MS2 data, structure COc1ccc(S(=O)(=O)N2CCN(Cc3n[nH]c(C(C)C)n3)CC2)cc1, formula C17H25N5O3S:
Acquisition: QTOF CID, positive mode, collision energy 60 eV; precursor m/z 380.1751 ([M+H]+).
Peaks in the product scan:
70.0659 → 10 / 77.0394 → 21 / 83.0610 → 8 / 85.0765 → 5 / 92.0262 → 9 / 97.0766 → 37 / 107.0496 → 27 / 110.0718 → 6 / 112.0871 → 7 / 121.0652 → 10 / 123.0444 → 17 / 124.0874 → 100 / 135.0556 → 6 / 138.1031 → 16 / 139.0983 → 5 / 153.1139 → 18 / 165.1142 → 5 / 167.1297 → 28 / 171.0111 → 12 / 179.1294 → 10
CCS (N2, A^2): 193.3
